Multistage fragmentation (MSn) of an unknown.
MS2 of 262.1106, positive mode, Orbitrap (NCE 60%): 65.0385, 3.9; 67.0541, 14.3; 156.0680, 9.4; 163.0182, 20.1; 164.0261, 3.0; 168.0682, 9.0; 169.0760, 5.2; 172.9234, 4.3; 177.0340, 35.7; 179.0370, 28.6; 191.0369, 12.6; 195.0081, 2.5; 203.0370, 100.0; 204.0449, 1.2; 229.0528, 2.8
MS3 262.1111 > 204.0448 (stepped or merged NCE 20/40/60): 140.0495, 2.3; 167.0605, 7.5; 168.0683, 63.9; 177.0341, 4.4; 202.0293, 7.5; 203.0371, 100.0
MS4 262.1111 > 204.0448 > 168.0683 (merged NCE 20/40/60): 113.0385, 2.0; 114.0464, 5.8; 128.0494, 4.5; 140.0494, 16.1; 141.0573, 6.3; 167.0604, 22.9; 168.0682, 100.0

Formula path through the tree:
C14H17ClN3+ -(C3H8N)-> C11H9ClN2+ -(ClH)-> C11H8N2+
1. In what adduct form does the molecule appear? [M+H]+
2. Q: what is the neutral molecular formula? C14H16ClN3
3. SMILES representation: NC(CNc1ccnc2cc(Cl)ccc12)C1CC1
4. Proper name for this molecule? N2-(7-chloroquinolin-4-yl)-1-cyclopropylethane-1,2-diamine
